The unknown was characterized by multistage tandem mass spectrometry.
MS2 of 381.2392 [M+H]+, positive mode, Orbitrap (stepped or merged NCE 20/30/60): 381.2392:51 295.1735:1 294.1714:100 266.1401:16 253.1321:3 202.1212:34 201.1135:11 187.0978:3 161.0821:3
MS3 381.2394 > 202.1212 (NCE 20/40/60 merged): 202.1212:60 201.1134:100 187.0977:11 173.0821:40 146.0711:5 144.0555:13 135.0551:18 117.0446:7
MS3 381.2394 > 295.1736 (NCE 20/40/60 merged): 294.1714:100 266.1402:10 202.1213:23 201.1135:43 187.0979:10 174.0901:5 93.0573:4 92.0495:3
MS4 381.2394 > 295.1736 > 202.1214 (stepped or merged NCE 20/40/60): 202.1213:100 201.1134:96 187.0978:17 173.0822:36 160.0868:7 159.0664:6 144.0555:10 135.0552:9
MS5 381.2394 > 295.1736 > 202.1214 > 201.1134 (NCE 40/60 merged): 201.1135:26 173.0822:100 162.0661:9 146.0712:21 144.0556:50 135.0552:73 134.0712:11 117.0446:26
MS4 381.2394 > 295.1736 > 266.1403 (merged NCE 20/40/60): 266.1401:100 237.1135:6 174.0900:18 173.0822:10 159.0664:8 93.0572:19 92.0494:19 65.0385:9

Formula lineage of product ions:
C21H29N6O+ -(C10H15N2O)-> C11H14N4+
{"formula": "C21H28N6O", "smiles": "c1(NCCCN2CCOCC2)ncnc2c1c(C)c(C)n2Cc1ccncc1"}
